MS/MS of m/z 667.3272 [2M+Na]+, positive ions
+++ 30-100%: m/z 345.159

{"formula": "C17H23FN2O3", "rdbe": "7", "instrument": "Bruker timsTOF Pro 2", "collision_energy": "40 eV", "ccs": "250.1"}
